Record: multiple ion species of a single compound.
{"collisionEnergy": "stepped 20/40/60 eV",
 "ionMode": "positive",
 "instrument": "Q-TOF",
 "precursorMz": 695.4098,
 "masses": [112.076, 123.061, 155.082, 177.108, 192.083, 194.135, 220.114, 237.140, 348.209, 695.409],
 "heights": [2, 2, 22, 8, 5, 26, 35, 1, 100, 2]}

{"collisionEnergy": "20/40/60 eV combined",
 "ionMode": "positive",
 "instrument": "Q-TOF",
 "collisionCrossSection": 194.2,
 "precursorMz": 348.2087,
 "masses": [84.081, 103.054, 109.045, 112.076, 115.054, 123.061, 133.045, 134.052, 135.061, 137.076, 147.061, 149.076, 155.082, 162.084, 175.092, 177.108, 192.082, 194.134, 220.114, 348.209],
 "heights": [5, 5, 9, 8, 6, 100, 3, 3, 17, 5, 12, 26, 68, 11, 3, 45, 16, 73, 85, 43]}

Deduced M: 347.2013 from 695.4098 as [2M+H]+, 347.2014 from 348.2087 as [M+H]+.
formula	C19H26FN3O2
fragments	from the [M+H]+ precursor, 220.114 C13H15FNO+; 194.134 C12H17FN+; 177.108 C12H14F+; 155.082 C7H11N2O2+; 123.061 C8H8F+
smiles	Cc1cc(F)ccc1C1CCN(C(=O)NCC2(C)CCC(=O)N2)CC1
